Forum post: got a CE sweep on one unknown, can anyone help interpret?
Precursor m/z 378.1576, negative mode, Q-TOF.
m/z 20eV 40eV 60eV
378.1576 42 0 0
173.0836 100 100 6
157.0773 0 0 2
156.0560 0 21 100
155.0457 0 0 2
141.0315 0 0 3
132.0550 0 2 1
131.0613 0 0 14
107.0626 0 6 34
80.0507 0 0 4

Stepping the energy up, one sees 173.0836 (C9H9N4-) lose its lead to 156.0560 (C9H6N3-).
1. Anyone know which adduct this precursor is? [M-H]-
2. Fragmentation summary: 173.0836 C9H9N4-, 156.0560 C9H6N3-, 131.0613 C8H7N2-
3. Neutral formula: C20H21N5O3
4. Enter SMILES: Cc1ccnc(-n2nccc2NC(=O)NC(C)c2ccc3c(c2)OCCO3)c1
